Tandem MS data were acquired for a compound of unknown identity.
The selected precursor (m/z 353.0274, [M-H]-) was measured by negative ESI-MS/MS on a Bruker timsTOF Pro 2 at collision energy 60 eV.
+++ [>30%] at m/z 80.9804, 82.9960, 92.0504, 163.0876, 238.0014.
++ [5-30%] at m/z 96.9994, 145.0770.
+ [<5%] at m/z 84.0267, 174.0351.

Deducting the [M-H]- adduct from the precursor gives 353.0274 + 1.0073 = 354.0347 Da.
154 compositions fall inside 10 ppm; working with C14H14N2O5S2 (+0.7 ppm; RDBE 9).
Sub-formulas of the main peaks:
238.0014 C10H8NO2S2-, loss of C4H5NO3
163.0876 C9H11N2O-, loss of C5H2O4S2
145.0770 C9H9N2-, loss of C5H4O5S2
92.0504 C6H6N-, loss of C8H7NO5S2
82.9960 C4H3S-, loss of C10H10N2O5S
80.9804 C4HS-, loss of C10H12N2O5S
The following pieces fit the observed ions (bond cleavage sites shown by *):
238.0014 *c1csc(S(=O)(=O)N(*)c2ccccc2)c1
163.0876 *N(CCC(N)=O)c1ccccc1
92.0504 *N(*)c1ccccc1
82.9960 *c1csc(*)c1
Assigned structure NC(=O)CCN(c1ccccc1)S(=O)(=O)c1cc(C(=O)O)cs1; molecular formula C14H14N2O5S2.
